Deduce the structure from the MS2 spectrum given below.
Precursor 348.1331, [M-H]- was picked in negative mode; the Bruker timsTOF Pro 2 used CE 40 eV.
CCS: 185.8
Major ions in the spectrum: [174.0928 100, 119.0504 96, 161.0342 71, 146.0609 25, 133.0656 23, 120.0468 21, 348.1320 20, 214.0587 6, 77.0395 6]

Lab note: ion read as [M-H]-, so M = 348.1331 + 1.0073 = 349.1404 Da.
A 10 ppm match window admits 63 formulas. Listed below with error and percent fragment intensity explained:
C13H24N3O6P +0.3 ppm, 100%
C18H18F3N3O +0.5 ppm, 100%
C16H15N9O +1.2 ppm, 100%
C16H23N5S2 +2.5 ppm, 100%
C15H19N5O5 +5.0 ppm, 100%
No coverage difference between C18H18F3N3O and C16H15N9O was observed; formula = C18H18F3N3O (+0.5 ppm, RDBE 10).
Subformula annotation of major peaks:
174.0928 C11H12NO-, loss of C7H5F3N2
161.0342 C6H4F3N2-, loss of C12H13NO
146.0609 C9H8NO-, loss of C9H9F3N2
133.0656 C9H9O-, loss of C9H8F3N3
119.0504 C8H7O-, loss of C10H10F3N3
Assign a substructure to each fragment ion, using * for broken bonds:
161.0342 *N(*)c1ccc(C(F)(F)F)cn1
This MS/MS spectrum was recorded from O=C(NC1CCN(c2ccc(C(F)(F)F)cn2)CC1)c1ccccc1, which has the formula C18H18F3N3O.
